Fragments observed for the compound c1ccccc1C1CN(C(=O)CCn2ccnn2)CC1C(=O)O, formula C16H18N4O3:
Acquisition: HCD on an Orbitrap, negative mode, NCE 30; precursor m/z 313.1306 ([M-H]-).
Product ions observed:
strong (>30%): 68.0250 [C2H2N3-] 117.0706 [C9H9-] 244.0975 [C14H14NO3-]
medium (5-30%): 70.0294 [C3H4NO-] 139.0621 [C5H7N4O-] 190.0869 [C11H12NO2-]
weak (<5%): 41.9981 [CNO-] 111.0560
